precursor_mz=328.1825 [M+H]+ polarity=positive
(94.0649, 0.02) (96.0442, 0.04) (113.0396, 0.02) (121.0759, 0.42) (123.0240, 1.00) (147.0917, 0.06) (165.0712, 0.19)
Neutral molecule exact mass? 327.1747. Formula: C19H22FN3O. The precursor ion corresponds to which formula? C19H23FN3O+. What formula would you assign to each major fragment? 165.0712 C10H10FO+, 147.0917 C9H11N2+, 123.0240 C7H4FO+, 121.0759 C7H9N2+, 96.0442 C5H6NO+. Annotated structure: O=C(CCCN1CCN(c2ccccn2)CC1)c1ccc(F)cc1. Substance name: Azaperone. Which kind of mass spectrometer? Orbitrap ID-X. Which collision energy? NCE 60%.
